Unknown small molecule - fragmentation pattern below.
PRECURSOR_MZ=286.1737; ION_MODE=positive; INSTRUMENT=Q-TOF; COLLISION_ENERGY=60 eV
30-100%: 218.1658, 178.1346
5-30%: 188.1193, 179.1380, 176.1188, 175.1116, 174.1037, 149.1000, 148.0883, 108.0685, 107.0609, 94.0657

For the [M+H]+ case the neutral comes to 286.1737 - 1.0073 = 285.1664 Da.
We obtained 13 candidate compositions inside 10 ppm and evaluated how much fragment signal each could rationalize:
C16H25ClFN +1.6 ppm, 91%
C14H21F2N3O +4.0 ppm, 97%
C17H20FN3 +8.1 ppm, 94%
Taking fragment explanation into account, C14H21F2N3O ranks highest (+4.0 ppm; RDBE 5).
Diagnostic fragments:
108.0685 C6H8N2+, loss of C8H14F2NO
107.0609 C6H7N2+, loss of C8H15F2NO
Explained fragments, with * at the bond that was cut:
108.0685 *Cc1nc(*)cc(C)n1
107.0609 *Cc1nc(*)cc(C)n1
Match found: C14H21F2N3O / CCCCc1nc(C)cc(N2CCC(OC(F)F)C2)n1
